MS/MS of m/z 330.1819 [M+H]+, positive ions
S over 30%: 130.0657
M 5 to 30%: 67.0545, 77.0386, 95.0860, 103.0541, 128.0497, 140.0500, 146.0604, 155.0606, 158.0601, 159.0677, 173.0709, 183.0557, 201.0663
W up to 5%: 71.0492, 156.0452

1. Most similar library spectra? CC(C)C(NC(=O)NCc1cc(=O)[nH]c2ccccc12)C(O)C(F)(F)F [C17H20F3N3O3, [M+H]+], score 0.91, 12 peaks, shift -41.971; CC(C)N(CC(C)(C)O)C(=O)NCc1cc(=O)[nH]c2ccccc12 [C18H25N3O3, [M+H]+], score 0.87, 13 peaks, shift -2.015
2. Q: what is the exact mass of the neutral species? 329.1739
3. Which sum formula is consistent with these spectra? C18H23N3O3
4. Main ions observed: 201.0663 C11H9N2O2+, 183.0557 C11H7N2O+, 159.0677 C10H9NO+, 155.0606 C10H7N2+, 146.0604 C9H8NO+, 140.0500 C10H6N+, 130.0657 C9H8N+, 128.0497 C9H6N+
5. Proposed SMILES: O=C(NCCC1CCCCO1)NCc1cc(=O)[nH]c2ccccc12
6. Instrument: Bruker timsTOF Pro 2
7. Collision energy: 60 eV
8. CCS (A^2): 174.7
